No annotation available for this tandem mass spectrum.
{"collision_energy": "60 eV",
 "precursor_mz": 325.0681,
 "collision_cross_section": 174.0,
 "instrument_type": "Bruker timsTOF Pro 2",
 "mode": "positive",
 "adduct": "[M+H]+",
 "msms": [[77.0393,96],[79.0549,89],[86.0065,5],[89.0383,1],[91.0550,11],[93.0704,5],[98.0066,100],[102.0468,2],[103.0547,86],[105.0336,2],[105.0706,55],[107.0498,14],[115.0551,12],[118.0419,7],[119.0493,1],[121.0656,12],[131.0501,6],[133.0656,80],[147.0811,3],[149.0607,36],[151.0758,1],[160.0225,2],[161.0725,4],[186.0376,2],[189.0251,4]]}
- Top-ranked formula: C14H16N2O3S2
- Does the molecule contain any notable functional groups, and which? sulfonamide, benzene ring, thiazole
- Propose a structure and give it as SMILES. CC1Cc2cc(S(=O)(=O)N(C)Cc3nccs3)ccc2O1
- Compound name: N,2-dimethyl-N-[(1,3-thiazol-2-yl)methyl]-2,3-dihydro-1-benzofuran-5-sulfonamide
